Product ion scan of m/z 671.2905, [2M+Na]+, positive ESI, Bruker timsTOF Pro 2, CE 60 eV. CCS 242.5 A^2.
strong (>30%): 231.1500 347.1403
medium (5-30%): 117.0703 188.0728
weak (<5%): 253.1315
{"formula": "C16H24N2O3S", "rdbe": "6", "smiles": "CCS(=O)(=O)CC(C)N(C)C(=O)NC1CC1c1ccccc1", "name": "3-[1-(ethanesulfonyl)propan-2-yl]-3-methyl-1-(2-phenylcyclopropyl)urea"}
